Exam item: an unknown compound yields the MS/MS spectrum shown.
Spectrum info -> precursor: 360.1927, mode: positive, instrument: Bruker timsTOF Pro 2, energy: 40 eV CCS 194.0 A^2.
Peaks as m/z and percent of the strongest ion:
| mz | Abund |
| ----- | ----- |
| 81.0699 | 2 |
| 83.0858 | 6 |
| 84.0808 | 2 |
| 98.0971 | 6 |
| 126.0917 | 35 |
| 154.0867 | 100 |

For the [M+H]+ case the neutral comes to 360.1927 - 1.0073 = 359.1854 Da.
Formula: C19H25N3O4, +2.6 ppm, RDBE 9 (one of 48 candidates at 10 ppm).
With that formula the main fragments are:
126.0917 C7H12NO+, loss of C12H14N2O3
98.0971 C6H12N+, loss of C13H14N2O4
83.0858 C6H11+, loss of C13H15N3O4
The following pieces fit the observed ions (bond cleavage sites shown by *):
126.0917 *CC1CCCCNC1=O
Confirmed: COc1cc(-c2noc(CC3CCCCNC3=O)n2)ccc1OC(C)C (C19H25N3O4).
